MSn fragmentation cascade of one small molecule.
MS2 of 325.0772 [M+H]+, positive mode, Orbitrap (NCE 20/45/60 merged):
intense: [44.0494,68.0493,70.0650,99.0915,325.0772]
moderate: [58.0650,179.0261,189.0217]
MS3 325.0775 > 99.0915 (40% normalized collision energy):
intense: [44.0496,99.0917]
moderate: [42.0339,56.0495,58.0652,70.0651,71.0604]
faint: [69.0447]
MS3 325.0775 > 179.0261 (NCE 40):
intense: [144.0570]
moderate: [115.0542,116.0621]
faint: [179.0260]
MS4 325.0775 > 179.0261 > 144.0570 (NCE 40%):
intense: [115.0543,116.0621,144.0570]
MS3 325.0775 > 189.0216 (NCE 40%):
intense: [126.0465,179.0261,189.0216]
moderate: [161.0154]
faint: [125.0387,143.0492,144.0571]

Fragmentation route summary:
C15H18ClN2O2S+ -(C10H7ClO2S)-> C5H11N2+
- What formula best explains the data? C15H17ClN2O2S
- Identify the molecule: ML-9 free base
- What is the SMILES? O=S(=O)(c1cccc2c(Cl)cccc12)N1CCCNCC1
